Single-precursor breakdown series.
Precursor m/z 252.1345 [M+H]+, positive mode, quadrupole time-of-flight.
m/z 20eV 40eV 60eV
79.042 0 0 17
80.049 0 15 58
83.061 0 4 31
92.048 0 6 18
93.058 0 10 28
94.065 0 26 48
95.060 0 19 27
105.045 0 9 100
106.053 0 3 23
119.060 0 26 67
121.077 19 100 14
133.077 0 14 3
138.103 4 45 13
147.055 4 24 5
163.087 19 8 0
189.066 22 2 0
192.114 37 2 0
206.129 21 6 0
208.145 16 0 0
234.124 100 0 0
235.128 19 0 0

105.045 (C6H5N2+) becomes the base peak at high energy, while 234.124 (C12H16N3O2+) holds that role at low energy.
Product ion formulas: 234.124 C12H16N3O2+; 208.145 C11H18N3O+; 206.129 C11H16N3O+; 192.114 C10H14N3O+; 189.066 C10H9N2O2+; 163.087 C9H11N2O+; 147.055 C8H7N2O+; 138.103 C7H12N3+. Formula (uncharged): C12H17N3O3. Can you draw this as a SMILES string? Cn1cc(C2C(C(=O)O)CCC(=O)N2CC)cn1.
